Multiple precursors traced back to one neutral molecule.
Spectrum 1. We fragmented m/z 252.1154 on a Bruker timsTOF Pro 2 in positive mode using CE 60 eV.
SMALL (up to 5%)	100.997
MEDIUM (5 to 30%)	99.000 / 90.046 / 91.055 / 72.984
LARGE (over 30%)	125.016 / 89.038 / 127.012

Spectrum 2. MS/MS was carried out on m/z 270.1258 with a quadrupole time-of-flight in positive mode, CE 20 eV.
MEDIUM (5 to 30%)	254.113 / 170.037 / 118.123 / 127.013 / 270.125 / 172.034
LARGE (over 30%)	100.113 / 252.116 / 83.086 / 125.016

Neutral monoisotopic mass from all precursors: 269.1187 from 252.1154 as [M+H-H2O]+; 269.1185 from 270.1258 as [M+H]+.
- Elemental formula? C14H20ClNO2
- Give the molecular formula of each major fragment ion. from the [M+H-H2O]+ precursor, 125.016 C7H6Cl+, 91.055 C7H7+, 90.046 C7H6+, 89.038 C7H5+
- Structure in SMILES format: C(O)(CNC(=O)Cc1ccccc1Cl)CC(C)C
